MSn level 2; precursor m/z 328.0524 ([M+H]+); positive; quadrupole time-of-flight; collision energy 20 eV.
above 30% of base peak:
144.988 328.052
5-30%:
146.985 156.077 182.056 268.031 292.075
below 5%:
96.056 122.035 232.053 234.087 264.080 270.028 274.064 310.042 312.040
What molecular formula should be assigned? C13H14ClN3O3S
Give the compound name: methyl 2-{3-[2-(5-chlorothiophen-2-yl)propanamido]-1H-pyrazol-1-yl}acetate
Inferred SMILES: COC(=O)Cn1ccc(NC(=O)C(C)c2ccc(Cl)s2)n1
